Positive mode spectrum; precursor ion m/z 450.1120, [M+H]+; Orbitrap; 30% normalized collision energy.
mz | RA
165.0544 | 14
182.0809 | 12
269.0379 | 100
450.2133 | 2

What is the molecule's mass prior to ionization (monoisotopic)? 449.1045. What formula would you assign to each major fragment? 269.0379 C14H9N2O2S+, 182.0809 C9H12NO3+, 165.0544 C9H9O3+. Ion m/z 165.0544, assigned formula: C9H9O3+. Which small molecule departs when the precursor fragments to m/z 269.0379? C9H11NO3. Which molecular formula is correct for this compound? C23H19N3O5S. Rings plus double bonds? 16. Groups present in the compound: amide, phenol, methoxy, aniline nitrogen, benzene ring. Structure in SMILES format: COc1cccc(OC)c1C(=O)NC(=S)Nc1ccc(-c2nc3ccccc3o2)c(O)c1.
